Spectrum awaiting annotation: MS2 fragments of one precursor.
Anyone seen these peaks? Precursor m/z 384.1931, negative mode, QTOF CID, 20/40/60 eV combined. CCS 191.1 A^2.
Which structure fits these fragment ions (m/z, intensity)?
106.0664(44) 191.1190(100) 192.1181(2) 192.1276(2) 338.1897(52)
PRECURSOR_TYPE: [M+HCOO]-
Chemical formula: C20H25N3O2
Deduced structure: c1cc(CNc2ccc(C(=O)NC(C)C)c(C)c2)ccc1NC(C)=O
Identify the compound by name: 4-{[(4-acetamidophenyl)methyl]amino}-2-methyl-N-(propan-2-yl)benzamide
